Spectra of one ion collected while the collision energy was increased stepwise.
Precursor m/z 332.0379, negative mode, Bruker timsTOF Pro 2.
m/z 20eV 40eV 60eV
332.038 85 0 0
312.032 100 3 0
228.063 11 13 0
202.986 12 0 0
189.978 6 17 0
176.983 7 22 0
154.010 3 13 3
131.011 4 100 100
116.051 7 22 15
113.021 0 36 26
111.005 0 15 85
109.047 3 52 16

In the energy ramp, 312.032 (C14H9F3NO2S-) starts as the base peak and 131.011 (C6H2F3-) ends as it.
Ion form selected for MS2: [M-H]-. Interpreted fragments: 312.032 C14H9F3NO2S-; 202.986 C7H3F2NO2S-; 189.978 C6H2F2NO2S-; 176.983 C6H3F2O2S-; 131.011 C6H2F3-; 116.051 C8H6N-; 113.021 C6H3F2-; 111.005 C6HF2-. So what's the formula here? C14H11F4NO2S. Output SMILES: O=S(=O)(NCCc1ccccc1F)c1ccc(F)c(F)c1F.
